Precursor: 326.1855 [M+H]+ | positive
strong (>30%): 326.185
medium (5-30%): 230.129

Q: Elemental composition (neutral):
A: C19H23N3O2
Q: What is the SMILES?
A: COc1cccc(-c2cn3c(n2)N(C(=O)C2CCCC2)CCC3)c1
Q: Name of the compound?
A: 8-CYCLOPENTANECARBONYL-2-(3-METHOXYPHENYL)-5H,6H,7H,8H-IMIDAZO[1,2-A]PYRIMIDINE
Q: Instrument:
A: Orbitrap ID-X
Q: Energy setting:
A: NCE 20
